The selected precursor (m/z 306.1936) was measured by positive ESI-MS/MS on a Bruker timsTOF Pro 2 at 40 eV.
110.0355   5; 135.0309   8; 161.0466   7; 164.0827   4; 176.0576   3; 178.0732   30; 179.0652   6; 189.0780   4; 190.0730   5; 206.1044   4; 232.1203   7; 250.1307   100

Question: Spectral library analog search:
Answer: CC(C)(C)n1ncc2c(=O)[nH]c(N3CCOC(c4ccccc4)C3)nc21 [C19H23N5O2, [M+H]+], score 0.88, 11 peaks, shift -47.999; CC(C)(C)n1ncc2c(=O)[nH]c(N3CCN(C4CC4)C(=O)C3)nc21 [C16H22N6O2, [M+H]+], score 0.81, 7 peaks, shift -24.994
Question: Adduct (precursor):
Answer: [M+H]+
Question: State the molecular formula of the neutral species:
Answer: C15H23N5O2
Question: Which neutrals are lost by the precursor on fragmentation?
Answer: C4H8 (butene) to 250.1307
Question: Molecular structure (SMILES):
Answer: CC1(C)CN(c2nc3c(cnn3C(C)(C)C)c(=O)[nH]2)CCO1
